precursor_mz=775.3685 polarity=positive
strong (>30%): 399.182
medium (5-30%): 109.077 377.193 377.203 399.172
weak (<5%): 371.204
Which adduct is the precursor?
[2M+Na]+
Which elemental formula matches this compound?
C22H24N4O2
Ring/double-bond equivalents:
13
Substructure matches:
amide, benzene ring
Connectivity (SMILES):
CC1C(c2ccccc2)c2ccccc2CCN1C(=O)Cn1ncn(C)c1=O
Instrument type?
Bruker timsTOF Pro 2
CE:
60 eV
CCS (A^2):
258.4
